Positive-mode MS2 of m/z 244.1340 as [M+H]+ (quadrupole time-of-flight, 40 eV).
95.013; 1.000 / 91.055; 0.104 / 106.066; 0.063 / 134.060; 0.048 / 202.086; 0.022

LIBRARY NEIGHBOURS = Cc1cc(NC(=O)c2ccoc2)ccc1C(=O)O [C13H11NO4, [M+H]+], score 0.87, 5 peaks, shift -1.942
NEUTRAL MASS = 243.1259
CANDIDATE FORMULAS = C10H20F3NS (-0.5 ppm), C6H19FN5O2P (+2.8 ppm), C15H17NO2 (+3.3 ppm), C9H19F2NO4 (-6.1 ppm), C8H14FN7O (+9.6 ppm); 10 CHNOPSFCl formulas within 10 ppm
FORMULA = C15H17NO2
NAME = N-[2-methyl-6-(propan-2-yl)phenyl]furan-3-carboxamide
SMILES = Cc1cccc(C(C)C)c1NC(=O)c1ccoc1
